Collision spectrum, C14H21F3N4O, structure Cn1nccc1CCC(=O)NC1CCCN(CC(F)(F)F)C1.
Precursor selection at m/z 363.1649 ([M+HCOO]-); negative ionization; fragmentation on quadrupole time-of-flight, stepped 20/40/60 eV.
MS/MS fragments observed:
93.0453 4 C5H5N2-
133.0399 6 C7H5N2O-
135.0566 24 C7H7N2O-
141.0828 6 C7H10FN2-
277.1470 4 C14H18FN4O-
277.1528 3
297.1538 66
317.1597 100 C14H20F3N4O-
CCS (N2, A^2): 184.6
